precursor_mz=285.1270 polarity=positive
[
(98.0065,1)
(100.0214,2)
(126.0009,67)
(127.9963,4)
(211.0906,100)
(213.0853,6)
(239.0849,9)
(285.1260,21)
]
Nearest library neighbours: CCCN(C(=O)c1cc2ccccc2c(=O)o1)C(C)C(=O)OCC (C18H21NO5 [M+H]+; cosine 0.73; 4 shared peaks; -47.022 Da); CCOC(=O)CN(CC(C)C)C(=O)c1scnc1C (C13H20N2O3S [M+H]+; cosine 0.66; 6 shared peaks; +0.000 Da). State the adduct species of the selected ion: [M+H]+. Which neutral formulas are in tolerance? C13H20N2O3S (+0.9 ppm), C8H21ClN6OS (+3.9 ppm), C14H13FN6 (+4.1 ppm), C10H18F2N2O5 (+4.7 ppm), C15H18F2O3 (-9.4 ppm); 32 CHNOPSFCl formulas within 10 ppm. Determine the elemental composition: C13H20N2O3S. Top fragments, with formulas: 239.0849 C11H15N2O2S+; 211.0906 C10H15N2OS+; 126.0009 C5H4NOS+. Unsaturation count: 5. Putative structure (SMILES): CC(C)C(C)(NC(=O)c1scnc1C)C(=O)OCC. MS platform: Bruker timsTOF Pro 2. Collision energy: 20 eV. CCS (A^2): 170.4.
